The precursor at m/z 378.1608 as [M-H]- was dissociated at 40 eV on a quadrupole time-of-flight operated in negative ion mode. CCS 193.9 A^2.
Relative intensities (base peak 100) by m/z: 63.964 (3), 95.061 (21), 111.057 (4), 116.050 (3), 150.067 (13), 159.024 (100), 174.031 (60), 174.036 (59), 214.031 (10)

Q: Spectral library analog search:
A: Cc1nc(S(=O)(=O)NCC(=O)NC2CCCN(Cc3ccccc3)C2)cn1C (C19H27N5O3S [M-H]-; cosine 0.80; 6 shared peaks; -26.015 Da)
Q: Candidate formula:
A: C17H25N5O3S
Q: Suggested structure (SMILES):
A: Cc1nc(S(=O)(=O)NCC(=O)NCc2ccccc2CN(C)C)cn1C
